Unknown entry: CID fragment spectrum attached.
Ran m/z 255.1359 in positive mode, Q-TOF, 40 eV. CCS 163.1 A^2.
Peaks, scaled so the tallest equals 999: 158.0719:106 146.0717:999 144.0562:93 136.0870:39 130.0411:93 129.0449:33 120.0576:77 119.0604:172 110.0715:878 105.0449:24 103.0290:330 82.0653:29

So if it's [M+H]+, the molecule itself is 255.1359 - 1.0073 = 254.1286 Da.
Accurate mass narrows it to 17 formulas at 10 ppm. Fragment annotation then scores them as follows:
C10H15FN6O -2.0 ppm, 92%
C13H14N6 +2.5 ppm, 97%
C12H19ClN4 -4.7 ppm, 42%
C7H16F2N6O2 -6.5 ppm, 38%
Taking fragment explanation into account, C13H14N6 ranks highest (+2.5 ppm; RDBE 10).
The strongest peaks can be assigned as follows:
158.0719 C9H8N3+, loss of C4H7N3
146.0717 C8H8N3+, loss of C5H7N3
144.0562 C8H6N3+, loss of C5H9N3
130.0411 C7H4N3+, loss of C6H11N3
119.0604 C7H7N2+, loss of C6H8N4
110.0715 C5H8N3+, loss of C8H7N3
103.0290 C6H3N2+, loss of C7H12N4
Q: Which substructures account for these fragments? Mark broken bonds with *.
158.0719 *CCN(C*)c1ccc(C#N)cn1
103.0290 *c1ccc(C#N)cn1
This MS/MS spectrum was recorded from n1nc(CC)n2c1CN(c1ccc(C#N)cn1)CC2, which has the formula C13H14N6.
